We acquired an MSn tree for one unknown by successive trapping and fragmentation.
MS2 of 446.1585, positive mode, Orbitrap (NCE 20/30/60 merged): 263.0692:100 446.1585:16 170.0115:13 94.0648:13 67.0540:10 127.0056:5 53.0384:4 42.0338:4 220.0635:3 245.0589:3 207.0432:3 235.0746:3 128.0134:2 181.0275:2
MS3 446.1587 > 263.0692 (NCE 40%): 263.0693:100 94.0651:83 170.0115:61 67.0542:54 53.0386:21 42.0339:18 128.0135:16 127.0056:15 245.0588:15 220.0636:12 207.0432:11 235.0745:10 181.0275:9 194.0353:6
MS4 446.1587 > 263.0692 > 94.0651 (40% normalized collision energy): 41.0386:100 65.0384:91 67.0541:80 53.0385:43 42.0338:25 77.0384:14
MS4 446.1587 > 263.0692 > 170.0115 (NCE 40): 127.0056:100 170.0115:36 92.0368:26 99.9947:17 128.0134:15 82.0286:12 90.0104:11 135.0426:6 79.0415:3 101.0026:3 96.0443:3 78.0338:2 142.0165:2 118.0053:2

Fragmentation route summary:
C21H25ClN5O4+ -(C9H13NO3)-> C12H12ClN4O+ -(C6H4ClN3O)-> C6H8N+
What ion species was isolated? [M+H]+. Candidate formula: C21H24ClN5O4. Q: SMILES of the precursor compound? COc1cc(NC(=O)C2CCCN(c3nnc4ccc(Cl)cn34)C2)cc(OC)c1OC. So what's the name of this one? 1-{6-CHLORO-[1,2,4]TRIAZOLO[4,3-A]PYRIDIN-3-YL}-N-(3,4,5-TRIMETHOXYPHENYL)PIPERIDINE-3-CARBOXAMIDE.
